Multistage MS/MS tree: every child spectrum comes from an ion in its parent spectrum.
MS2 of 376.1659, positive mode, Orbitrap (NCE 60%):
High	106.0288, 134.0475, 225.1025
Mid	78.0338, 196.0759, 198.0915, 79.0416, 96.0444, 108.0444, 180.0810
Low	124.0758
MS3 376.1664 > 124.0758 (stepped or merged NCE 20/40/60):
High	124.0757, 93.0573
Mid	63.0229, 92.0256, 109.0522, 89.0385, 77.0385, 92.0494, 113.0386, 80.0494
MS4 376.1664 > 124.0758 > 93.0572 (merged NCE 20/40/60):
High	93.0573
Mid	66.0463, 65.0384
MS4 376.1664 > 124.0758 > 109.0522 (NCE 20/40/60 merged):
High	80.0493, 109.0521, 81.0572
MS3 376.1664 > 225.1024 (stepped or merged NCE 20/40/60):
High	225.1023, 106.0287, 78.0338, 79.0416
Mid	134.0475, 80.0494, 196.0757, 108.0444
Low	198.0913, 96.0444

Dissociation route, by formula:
C22H22N3O3+ -(C15H12N2O2)-> C7H10NO+ -(CH3O)-> C6H7N+
C22H22N3O3+ -(C15H12N2O2)-> C7H10NO+ -(CH3)-> C6H7NO+
C22H22N3O3+ -(C8H9NO2)-> C14H13N2O+
- Name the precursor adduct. [M+H]+
- Elemental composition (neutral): C22H21N3O3
- Structural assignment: COc1ccc(NC(=O)C(Cc2ccccc2)NC(=O)c2cccnc2)cc1
